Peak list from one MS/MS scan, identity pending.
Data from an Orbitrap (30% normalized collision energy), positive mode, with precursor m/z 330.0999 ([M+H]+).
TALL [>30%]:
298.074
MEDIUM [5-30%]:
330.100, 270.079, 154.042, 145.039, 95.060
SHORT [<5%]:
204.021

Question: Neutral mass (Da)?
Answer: 329.0931
Question: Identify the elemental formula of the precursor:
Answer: C17H17ClN3O2+
Question: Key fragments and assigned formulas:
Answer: 298.074 C16H13ClN3O+; 270.079 C15H13ClN3+; 154.042 C8H9ClN+; 145.039 C8H5N2O+
Question: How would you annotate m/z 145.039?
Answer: C8H5N2O+
Question: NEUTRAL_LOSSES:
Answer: CH4O (methanol) to 298.074
Question: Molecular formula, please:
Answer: C17H16ClN3O2
Question: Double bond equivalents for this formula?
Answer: 11
Question: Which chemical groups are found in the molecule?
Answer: methoxy, benzene ring, pyridine, pyrimidine, aryl chloride
Question: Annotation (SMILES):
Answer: COC(CNc1cc(=O)n2ccccc2n1)c1ccccc1Cl
